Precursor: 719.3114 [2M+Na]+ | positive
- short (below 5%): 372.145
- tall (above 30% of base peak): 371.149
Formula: C17H21FN4O3
Precursor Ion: C34H42F2N8NaO6+
Instrument: Bruker timsTOF Pro 2
Collision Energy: 20/40/60 eV combined
Ccs: 256.6
